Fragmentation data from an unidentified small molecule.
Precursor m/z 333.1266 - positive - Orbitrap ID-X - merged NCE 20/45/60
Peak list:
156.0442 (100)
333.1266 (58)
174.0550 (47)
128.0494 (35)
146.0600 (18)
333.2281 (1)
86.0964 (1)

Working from [M+H]+: M = 333.1266 - 1.0073 = 332.1193 Da.
For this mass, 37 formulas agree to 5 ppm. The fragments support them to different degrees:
C17H20N2O3S -0.4 ppm, 100%
C8H22FN6O3PS -0.8 ppm, 100%
C15H14F2N6O -1.2 ppm, 76%
Rather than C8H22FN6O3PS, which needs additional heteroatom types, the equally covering C17H20N2O3S is selected (-0.4 ppm, RDBE 9).
Going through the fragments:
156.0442 C10H6NO+, loss of C7H15NO2S
128.0494 C9H6N+, loss of C8H15NO3S
Possible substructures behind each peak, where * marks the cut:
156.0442 *C(=O)c1cccc2cccnc12
128.0494 *c1cccc2cccnc12
The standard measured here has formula C17H20N2O3S and structure CS(=O)(=O)C1CCCN(C(=O)c2cccc3cccnc23)CC1.
